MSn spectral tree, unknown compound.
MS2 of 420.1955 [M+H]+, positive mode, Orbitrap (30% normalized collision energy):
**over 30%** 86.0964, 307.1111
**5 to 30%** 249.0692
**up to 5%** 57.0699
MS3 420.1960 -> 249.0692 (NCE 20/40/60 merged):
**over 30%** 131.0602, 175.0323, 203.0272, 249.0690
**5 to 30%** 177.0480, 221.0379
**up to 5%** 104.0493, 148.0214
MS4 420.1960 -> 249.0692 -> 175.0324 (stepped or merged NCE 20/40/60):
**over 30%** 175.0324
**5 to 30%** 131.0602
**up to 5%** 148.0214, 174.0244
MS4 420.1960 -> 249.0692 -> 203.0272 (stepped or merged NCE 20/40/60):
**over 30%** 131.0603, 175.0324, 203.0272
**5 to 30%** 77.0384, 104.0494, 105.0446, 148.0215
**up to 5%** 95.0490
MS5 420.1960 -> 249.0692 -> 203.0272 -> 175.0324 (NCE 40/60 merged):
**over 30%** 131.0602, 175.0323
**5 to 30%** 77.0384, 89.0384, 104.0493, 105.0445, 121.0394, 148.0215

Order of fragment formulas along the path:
C21H30N3O4S+ -(C9H17NO2)-> C12H13N2O2S+ -(C3H6O2)-> C9H7N2S+
C21H30N3O4S+ -(C9H17NO2)-> C12H13N2O2S+ -(C2H6O)-> C10H7N2OS+ -(CO)-> C9H7N2S+
Formula	C21H29N3O4S
Smiles	CCOC(=O)c1sc2nc3c(cc2c1NC(=O)CNCC(C)C)COC(C)(C)C3
